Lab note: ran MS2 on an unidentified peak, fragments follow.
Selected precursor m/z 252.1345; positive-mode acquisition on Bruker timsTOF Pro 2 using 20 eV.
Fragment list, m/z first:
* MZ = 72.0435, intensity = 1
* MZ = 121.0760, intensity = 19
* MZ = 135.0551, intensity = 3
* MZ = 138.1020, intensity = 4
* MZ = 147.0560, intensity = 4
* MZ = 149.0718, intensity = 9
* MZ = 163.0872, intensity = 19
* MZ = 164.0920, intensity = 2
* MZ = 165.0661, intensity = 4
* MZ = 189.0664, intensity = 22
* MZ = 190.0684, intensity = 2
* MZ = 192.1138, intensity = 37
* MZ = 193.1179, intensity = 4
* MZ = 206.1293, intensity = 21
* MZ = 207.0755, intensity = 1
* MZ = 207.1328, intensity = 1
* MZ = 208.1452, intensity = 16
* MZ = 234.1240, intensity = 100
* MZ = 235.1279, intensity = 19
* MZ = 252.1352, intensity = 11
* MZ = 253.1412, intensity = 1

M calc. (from [M+H]+): 252.1345 - 1.0073 = 251.1272 Da
At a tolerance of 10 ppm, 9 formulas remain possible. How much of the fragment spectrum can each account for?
C12H17N3O3 +0.9 ppm, 80%
C10H19F2N3S +1.8 ppm, 2%
C7H18ClN7O +4.3 ppm, 60%
C10H14FN7 -9.0 ppm, 8%
C12H17F4N -9.9 ppm, 7%
Peak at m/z 206.1293: consistent with C11H16N3O+ from C12H17N3O3, impossible for C7H18ClN7O.
Best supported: C12H17N3O3, mass error +0.9 ppm, RDBE 6.
Fragment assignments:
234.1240 C12H16N3O2+, loss of water (H2O)
208.1452 C11H18N3O+, loss of carbon dioxide (CO2)
206.1293 C11H16N3O+, loss of formic acid (or H2O + CO) (CH2O2)
192.1138 C10H14N3O+, loss of C2H4O2
189.0664 C10H9N2O2+, loss of C2H9NO
163.0872 C9H11N2O+, loss of C3H7NO2
149.0718 C8H9N2O+, loss of C4H9NO2
138.1020 C7H12N3+, loss of C5H6O3
121.0760 C7H9N2+, loss of C5H9NO3
Here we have 1-ethyl-2-(1-methyl-1H-pyrazol-4-yl)-6-oxopiperidine-3-carboxylic acid, C12H17N3O3, whose SMILES is c1(C2C(C(=O)O)CCC(=O)N2CC)cnn(C)c1.
A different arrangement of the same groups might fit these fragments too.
